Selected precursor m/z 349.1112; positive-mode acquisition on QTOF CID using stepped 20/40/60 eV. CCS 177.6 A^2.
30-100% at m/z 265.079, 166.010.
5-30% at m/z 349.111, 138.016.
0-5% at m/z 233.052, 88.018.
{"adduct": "[M+H]+", "fragments": "265.079 C13H11F2N2O2+, 233.052 C12H7F2N2O+, 166.010 C8H2F2NO+, 138.016 C7H2F2N+", "formula": "C16H14F2N4O3", "smiles": "COC1CC(c2nc(C)no2)N(C(=O)c2c(F)cc(C#N)cc2F)C1"}
